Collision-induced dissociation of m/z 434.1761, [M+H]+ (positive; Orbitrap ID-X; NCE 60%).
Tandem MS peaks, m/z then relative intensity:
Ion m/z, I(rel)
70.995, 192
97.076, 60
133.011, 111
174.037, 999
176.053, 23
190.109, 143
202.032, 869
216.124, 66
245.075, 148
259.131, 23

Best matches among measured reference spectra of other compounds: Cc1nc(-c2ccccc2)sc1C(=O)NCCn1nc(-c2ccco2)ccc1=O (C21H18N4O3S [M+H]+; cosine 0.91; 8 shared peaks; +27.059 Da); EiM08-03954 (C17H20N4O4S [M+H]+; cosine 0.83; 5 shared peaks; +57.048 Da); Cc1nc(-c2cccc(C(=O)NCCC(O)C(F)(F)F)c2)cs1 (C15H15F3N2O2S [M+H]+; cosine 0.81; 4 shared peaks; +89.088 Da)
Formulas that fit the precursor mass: C18H25F6NO4 (+0.1 ppm), C22H23N7OS (+0.8 ppm), C24H24ClN5O (+4.4 ppm); 79 CHNOPSFCl formulas within 5 ppm
Formula: C22H23N7OS
Degree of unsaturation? 15
Structural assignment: Cc1cc(C)n(-c2cc(NCCNC(=O)c3sc(-c4ccccc4)nc3C)ncn2)n1
